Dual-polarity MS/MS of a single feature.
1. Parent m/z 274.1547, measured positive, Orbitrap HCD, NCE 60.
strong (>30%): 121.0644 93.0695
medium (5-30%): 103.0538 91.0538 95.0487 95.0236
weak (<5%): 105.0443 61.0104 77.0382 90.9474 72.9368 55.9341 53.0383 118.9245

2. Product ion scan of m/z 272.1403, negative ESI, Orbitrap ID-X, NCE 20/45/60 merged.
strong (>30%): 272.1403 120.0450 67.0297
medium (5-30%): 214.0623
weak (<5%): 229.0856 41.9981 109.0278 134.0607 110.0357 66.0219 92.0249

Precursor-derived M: 273.1474 from 274.1547 as [M+H]+; 273.1476 from 272.1403 as [M-H]-.
Proposed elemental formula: C15H19N3O2
Main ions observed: from the [M-H]- precursor, 229.0856 C12H11N3O2-; 214.0623 C11H8N3O2-; 109.0278 C4H3N3O-; 67.0297 C3H3N2-; 41.9981 CNO-
Molecular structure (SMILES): CC(C)Oc1ccc(C(C)NC(=O)c2cn[nH]c2)cc1
